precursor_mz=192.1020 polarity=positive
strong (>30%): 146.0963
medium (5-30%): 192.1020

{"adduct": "[M+H]+", "neutral_mass": "191.0946", "formula": "C11H13NO2", "precursor_ion": "C11H14NO2+", "fragments": "146.0963 C10H12N+", "smiles": "C1(C)CC(C(=O)O)c2ccccc2N1", "instrument": "Orbitrap ID-X", "collision_energy": "NCE 20"}
